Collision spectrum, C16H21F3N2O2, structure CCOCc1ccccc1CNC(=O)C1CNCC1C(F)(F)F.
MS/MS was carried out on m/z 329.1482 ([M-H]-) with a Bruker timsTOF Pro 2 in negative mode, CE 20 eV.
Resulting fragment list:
(92.015 11)
(118.050 7)
(140.041 35)
(195.091 10)
(223.088 35)
(242.117 11)
(260.114 7)
(269.129 100)
(269.136 20)
(289.135 94)
(289.139 49)
(309.138 24)
